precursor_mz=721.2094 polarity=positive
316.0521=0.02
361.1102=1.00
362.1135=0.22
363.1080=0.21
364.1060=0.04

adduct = [2M+H]+
formula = C14H21ClN4O3S
rdbe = 6
instrument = Bruker timsTOF Pro 2
collision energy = 20/40/60 eV combined
ccs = 241.7
